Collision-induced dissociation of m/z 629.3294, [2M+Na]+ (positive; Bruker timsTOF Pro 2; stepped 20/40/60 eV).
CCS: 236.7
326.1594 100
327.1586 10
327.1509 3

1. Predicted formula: C15H21N5O2
